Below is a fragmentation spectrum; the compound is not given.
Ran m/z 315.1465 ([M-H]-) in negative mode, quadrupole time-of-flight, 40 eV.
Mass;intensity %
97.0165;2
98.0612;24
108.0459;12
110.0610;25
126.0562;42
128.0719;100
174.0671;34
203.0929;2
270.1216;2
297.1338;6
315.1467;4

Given [M-H]-, one obtains M = 315.1465 + 1.0073 = 316.1538 Da.
38 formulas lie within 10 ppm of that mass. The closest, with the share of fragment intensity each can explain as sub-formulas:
C16H20N4O3 +0.7 ppm, 100%
C10H21N8O2P +4.0 ppm, 100%
C9H17FN10O2 +5.6 ppm, 100%
C14H19F3N4O +8.5 ppm, 100%
C12H16N10O +9.2 ppm, 100%
Tied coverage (C16H20N4O3 / C12H16N10O). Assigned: C16H20N4O3 | +0.7 ppm | RDBE 9
Taking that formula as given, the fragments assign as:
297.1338 C16H17N4O2-, loss of water (H2O)
174.0671 C9H8N3O-, loss of C7H11NO2
128.0719 C6H10NO2-, loss of C10H9N3O
126.0562 C6H8NO2-, loss of C10H11N3O
110.0610 C6H8NO-, loss of C10H11N3O2
108.0459 C6H6NO-, loss of C10H13N3O2
98.0612 C5H8NO-, loss of C11H11N3O2
Result: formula C16H20N4O3, SMILES Cc1ccc(-c2noc(NCC3(C(N)=O)CCOCC3)n2)cc1
